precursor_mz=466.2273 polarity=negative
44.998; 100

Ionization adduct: [M+HCOO]-. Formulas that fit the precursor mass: C22H33FN3O2P (-0.8 ppm), C23H35NO4S (+1.0 ppm), C16H30ClF2N9 (+2.4 ppm), C20H34ClF2N3O2 (-4.0 ppm); 33 CHNOPSFCl formulas within 5 ppm. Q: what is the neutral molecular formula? C23H35NO4S. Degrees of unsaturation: 7. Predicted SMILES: CCCCC1CCC(C(=O)N(Cc2ccc(OC)cc2)C2CCS(=O)(=O)C2)CC1. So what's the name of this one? 4-butyl-N-(1,1-dioxidotetrahydro-3-thienyl)-N-(4-methoxybenzyl)cyclohexanecarboxamide. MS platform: Orbitrap ID-X. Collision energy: NCE 15%.
